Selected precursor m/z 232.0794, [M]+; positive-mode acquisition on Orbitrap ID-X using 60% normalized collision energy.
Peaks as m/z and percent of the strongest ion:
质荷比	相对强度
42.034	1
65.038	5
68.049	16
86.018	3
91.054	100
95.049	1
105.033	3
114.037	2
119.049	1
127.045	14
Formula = C13H14NOS+
Diagnostic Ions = 105.033 = benzoyl
Class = Carbonyl compounds
Groups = ketone; benzene ring; thiazole
Name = Alagebrium
Smiles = Cc1sc[n+](CC(=O)c2ccccc2)c1C
